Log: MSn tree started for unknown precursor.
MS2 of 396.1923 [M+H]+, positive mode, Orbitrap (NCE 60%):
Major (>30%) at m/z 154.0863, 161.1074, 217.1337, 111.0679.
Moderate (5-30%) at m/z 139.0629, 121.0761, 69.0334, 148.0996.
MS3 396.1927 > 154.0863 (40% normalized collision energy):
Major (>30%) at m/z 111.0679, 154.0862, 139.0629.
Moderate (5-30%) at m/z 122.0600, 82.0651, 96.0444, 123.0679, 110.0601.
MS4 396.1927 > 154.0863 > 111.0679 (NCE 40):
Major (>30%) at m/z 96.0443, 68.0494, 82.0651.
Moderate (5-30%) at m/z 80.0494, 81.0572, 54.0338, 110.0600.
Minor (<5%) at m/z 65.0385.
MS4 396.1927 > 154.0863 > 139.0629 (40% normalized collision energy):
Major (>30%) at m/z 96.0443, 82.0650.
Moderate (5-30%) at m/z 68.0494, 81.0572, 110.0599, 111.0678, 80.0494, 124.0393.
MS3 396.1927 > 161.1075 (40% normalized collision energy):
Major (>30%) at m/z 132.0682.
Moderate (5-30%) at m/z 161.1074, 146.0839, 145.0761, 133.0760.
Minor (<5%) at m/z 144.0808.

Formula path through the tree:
C22H26N3O4+ -(C14H14N2O2)-> C8H12NO2+ -(C2H3O)-> C6H9NO+
C22H26N3O4+ -(C14H14N2O2)-> C8H12NO2+ -(CH3)-> C7H9NO2+
C22H26N3O4+ -(C12H13NO4)-> C10H13N2+
Elemental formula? C22H25N3O4. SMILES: COc1cc(NC(=O)Nc2ccc3c(c2)CCCN3C(=O)C2CC2)cc(OC)c1.
